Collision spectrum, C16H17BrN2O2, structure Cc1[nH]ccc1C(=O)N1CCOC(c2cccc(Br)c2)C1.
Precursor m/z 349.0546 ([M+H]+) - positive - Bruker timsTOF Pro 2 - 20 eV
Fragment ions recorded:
strong (>30%): 349.056 [C16H18BrN2O2+] 108.045 [C6H6NO+]
medium (5-30%): 267.998 [C11H11BrNO2+] 262.023 242.018 [C10H13BrNO+]
weak (<5%): 331.046 [C16H16BrN2O+]
CCS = 174.8
